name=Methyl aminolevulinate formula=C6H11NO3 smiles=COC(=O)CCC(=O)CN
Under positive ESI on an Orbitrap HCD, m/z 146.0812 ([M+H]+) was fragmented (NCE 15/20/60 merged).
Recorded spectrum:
mz:114.055 ab:100 "C5H8NO2+", mz:86.060 ab:68 "C4H8NO+", mz:55.018 ab:21 "C3H3O+", mz:146.081 ab:14 "C6H12NO3+", mz:87.044 ab:11 "C4H7O2+", mz:68.049 ab:7 "C4H6N+", mz:129.054 ab:6 "C6H9O3+", mz:43.018 ab:5 "C2H3O+", mz:96.044 ab:4 "C5H6NO+", mz:59.049 ab:3 "C3H7O+", mz:41.038 ab:3 "C3H5+", mz:72.044 ab:2 "C3H6NO+"
